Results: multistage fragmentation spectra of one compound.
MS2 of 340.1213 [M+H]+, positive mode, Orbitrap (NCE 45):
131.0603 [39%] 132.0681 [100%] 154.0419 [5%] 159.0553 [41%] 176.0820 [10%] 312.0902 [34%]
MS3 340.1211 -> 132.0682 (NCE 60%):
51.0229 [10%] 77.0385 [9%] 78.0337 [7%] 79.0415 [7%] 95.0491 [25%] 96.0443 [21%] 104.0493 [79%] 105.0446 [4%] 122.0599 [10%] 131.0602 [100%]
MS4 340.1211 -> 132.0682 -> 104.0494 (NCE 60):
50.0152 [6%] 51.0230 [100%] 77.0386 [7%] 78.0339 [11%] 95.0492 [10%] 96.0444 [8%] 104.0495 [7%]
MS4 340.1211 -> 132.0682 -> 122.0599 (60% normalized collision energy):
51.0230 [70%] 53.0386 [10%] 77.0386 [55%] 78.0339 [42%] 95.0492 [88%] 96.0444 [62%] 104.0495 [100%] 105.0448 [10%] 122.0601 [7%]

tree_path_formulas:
C19H19ClN3O+ -(C11H11ClNO)-> C8H8N2+ -(CH2N)-> C7H6N+
What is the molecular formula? C19H18ClN3O
Translate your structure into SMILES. O=C(Cc1c[nH]c2ncccc12)NC1(c2ccc(Cl)cc2)CCC1
